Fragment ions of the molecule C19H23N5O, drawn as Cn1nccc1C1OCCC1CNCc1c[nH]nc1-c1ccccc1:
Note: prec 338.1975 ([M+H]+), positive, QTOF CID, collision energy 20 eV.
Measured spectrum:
      mass  intensity annotation
--------------------------------
  153.1025         16  C8H13N2O+
  157.0768        100   C10H9N2+
  165.1032          2  C9H13N2O+
  182.1293         71  C9H16N3O+
  309.1700         17 C18H21N4O+
  338.1970          4 C19H24N5O+
CCS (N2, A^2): 176.8
